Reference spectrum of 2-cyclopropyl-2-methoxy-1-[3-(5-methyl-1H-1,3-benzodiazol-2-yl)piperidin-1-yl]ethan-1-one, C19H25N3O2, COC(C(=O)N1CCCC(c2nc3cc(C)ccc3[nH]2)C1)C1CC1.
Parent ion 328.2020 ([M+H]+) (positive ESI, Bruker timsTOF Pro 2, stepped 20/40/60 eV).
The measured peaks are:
[145.0764,175] / [159.0920,412] / [185.1079,267] / [186.1138,145] / [187.1232,161] / [199.1234,301] / [216.1501,227] / [242.1292,479] / [296.1764,999] / [328.2026,996]
CCS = 178.7
